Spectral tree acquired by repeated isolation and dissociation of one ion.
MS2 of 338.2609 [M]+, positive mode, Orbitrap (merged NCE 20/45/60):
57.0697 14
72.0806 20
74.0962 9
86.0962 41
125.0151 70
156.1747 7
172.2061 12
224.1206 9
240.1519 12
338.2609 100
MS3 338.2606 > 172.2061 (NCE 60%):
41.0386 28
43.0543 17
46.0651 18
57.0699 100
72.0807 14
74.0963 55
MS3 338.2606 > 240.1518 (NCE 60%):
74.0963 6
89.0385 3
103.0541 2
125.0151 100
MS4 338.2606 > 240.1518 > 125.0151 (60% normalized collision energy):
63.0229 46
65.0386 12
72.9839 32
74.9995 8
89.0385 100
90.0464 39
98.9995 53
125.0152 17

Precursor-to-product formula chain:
C21H37ClN+ -(C10H11Cl)-> C11H26N+
C21H37ClN+ -(C7H14)-> C14H23ClN+ -(C7H17N)-> C7H6Cl+
Formula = C21H37ClN+
Class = Phenylbutylamines
Smiles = CCCCCCC[N+](CC)(CC)CCCCc1ccc(Cl)cc1
Name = Clofilium
